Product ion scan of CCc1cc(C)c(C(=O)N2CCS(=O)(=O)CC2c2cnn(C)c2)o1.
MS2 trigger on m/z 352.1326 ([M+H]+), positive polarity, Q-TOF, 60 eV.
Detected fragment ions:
dominant | 137.0602
intermediate | 79.0553 81.0701 94.0418 108.0684 122.0368
minor | 77.0392 107.0611
Ion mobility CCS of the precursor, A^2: 186.0
